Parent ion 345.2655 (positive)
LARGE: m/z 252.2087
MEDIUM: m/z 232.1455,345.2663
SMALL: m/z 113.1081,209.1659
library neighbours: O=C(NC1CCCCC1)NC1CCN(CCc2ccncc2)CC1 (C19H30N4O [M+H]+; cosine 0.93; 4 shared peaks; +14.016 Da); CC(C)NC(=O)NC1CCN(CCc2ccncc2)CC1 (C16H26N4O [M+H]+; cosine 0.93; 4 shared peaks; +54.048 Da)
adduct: [M+H]+
formula: C20H32N4O
precursor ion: C20H33N4O+
name: 1-cycloheptyl-3-{1-[2-(pyridin-4-yl)ethyl]piperidin-4-yl}urea
smiles: O=C(NC1CCCCCC1)NC1CCN(CCc2ccncc2)CC1
instrument: Bruker timsTOF Pro 2
collision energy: 20 eV
ccs: 185.7
